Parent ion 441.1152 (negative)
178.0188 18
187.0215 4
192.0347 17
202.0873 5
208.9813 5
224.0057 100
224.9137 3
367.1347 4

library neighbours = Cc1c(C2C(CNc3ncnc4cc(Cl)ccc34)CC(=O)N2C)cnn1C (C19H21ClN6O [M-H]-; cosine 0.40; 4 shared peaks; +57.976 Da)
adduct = [M-H]-
candidate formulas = C22H23ClN4O2S (-1.2 ppm), C18H21F6N2O2P (-4.5 ppm), C20H19F5N4S (-5.8 ppm); 306 CHNOPSFCl formulas within 10 ppm
formula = C22H23ClN4O2S
fragments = 224.0057 C9H7ClN3S-, 202.0873 C12H12NO2-, 192.0347 C9H7ClN3-, 178.0188 C8H5ClN3-
smiles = COc1ccc(C(NC(=O)CSc2nnc(-c3ccc(Cl)cc3)n2C)C2CC2)cc1
instrument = Bruker timsTOF Pro 2
collision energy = 40 eV
ccs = 200.8
